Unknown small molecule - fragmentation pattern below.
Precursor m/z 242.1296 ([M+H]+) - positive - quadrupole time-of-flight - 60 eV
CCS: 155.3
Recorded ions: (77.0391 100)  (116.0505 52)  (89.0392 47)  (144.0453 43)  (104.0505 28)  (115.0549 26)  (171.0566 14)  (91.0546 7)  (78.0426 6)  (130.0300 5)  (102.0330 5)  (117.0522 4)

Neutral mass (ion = [M+H]+): 242.1296 - 1.0073 = 241.1223 Da.
A 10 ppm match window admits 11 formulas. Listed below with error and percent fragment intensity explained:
C11H16FN3O2 -1.4 ppm, 56%
C14H15N3O +3.4 ppm, 95%
C7H12FN9 +9.8 ppm, 77%
Flag: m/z 171.0566 has no C7H12FN9-derived formula; C14H15N3O gives C10H7N2O+.
Best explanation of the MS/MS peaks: C14H15N3O (+3.4 ppm, RDBE 9).
Fragments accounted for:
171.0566 C10H7N2O+, loss of C4H9N
77.0391 C6H5+, loss of C8H11N3O; phenyl
Substructures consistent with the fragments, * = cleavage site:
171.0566 *C(=O)c1c[nH]nc1-c1ccccc1
77.0391 *c1ccccc1
Answer: N-(cyclopropylmethyl)-3-phenyl-1H-pyrazole-4-carboxamide; C14H15N3O; O=C(NCC1CC1)c1c[nH]nc1-c1ccccc1
